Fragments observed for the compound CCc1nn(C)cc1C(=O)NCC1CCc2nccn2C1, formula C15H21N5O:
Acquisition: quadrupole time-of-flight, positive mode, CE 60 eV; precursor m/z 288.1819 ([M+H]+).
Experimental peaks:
137.0714 999 C7H9N2O+
109.0766 275 C6H9N2+
121.0764 179 C7H9N2+
119.0609 140 C7H7N2+
122.0479 132
81.0451 101 C4H5N2+
92.0499 88 C6H6N+
94.0538 78 C5H6N2+
82.0294 65 C4H4NO+
135.0925 62 C8H11N2+
83.0612 57 C4H7N2+
107.0607 50 C6H7N2+
